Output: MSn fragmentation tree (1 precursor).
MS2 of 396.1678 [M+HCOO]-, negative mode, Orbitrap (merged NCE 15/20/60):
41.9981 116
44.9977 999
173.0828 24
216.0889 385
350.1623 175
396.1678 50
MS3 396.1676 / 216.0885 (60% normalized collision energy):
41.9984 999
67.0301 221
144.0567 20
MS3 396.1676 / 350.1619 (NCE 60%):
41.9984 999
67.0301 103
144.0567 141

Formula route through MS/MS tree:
C20H22N5O4-, minus C10H12O3 gives C10H10N5O-
C20H22N5O4-, minus CH2O2 gives C19H20N5O2-
1. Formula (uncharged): C19H21N5O2
2. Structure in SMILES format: COc1cccc(CCNC(=O)NCc2ccc(-n3ccnc3)nc2)c1
